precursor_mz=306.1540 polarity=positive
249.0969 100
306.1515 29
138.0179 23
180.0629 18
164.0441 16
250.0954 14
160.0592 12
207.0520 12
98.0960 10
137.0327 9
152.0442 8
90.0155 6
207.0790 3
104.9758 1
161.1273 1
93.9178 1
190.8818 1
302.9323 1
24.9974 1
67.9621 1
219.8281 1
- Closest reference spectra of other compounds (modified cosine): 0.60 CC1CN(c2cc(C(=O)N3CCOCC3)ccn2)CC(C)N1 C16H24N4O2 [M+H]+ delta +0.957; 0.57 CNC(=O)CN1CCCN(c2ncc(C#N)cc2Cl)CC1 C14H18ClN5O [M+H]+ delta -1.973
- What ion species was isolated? [M+H]+
- Give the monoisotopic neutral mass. 305.1463
- Neutral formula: C12H18F3N5O
- Deduced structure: CCC1NCCC1C(=O)NCC(n1cncn1)C(F)(F)F
- MS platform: Bruker timsTOF Pro 2
- Energy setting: 20/40/60 eV combined
- Collision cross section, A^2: 190.4
